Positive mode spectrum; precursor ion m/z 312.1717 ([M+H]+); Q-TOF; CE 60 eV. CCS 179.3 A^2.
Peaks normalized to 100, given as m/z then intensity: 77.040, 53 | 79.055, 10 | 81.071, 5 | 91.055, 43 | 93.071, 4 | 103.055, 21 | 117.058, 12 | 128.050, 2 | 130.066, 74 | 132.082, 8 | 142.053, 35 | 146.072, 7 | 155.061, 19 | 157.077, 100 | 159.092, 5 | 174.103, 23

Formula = C18H21N3O2
Fragments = 174.103 C10H12N3+, 142.053 C9H6N2+, 130.066 C9H8N+, 91.055 C7H7+, 77.040 C6H5+
Smiles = c1cc2c(c(-c3noc(C4CC45CCOCC5)n3)n1)CCCC2
